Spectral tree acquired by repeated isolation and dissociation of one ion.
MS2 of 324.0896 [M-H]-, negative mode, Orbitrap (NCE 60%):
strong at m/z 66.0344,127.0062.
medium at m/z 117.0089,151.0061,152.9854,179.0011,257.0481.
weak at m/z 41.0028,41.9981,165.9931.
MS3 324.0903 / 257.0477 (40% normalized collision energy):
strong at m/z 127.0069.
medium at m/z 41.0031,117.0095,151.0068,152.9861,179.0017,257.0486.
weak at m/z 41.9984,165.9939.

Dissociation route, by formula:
C18H15ClN3O-, minus C4H5N gives C14H10ClN2O-
{"formula": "C18H16ClN3O", "smiles": "O=C(Nc1ccc(Cl)nc1)C(Cc1ccccc1)n1cccc1"}
